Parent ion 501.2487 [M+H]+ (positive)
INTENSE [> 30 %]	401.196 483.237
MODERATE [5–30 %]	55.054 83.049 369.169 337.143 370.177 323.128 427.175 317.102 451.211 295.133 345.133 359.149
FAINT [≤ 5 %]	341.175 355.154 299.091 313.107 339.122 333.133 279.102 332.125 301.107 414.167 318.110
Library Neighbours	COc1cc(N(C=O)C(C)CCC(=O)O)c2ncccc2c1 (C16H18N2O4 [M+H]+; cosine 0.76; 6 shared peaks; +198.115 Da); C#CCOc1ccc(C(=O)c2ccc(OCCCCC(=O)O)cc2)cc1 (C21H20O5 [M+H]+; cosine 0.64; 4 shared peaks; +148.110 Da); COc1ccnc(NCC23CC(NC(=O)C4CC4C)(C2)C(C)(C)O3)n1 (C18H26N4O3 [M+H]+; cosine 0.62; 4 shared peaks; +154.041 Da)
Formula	C28H36O8
Class	Phenylpropanoids and polyketides / Tannins
Groups	ester, alcohol, methoxy, benzene ring
Smiles	CC=C(C)C(=O)Oc1c(OC)c(OC)cc2c1-c1c(cc(OC)c(OC)c1OC)CC(C)(O)C(C)C2
Reported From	Schisandra chinensis
Instrument	Orbitrap ID-X, MSn scans merged into one pseudo-MS2
Collision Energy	merged NCE 15/20/40/60
